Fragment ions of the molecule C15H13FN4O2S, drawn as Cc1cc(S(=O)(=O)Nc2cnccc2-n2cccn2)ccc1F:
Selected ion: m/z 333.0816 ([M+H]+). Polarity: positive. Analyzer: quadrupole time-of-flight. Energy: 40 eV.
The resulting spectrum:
strong, >30% at m/z 159.0670 [C8H7N4+], 133.0642.
medium, 5-30% at m/z 132.0564.
weak, <5% at m/z 104.0373.
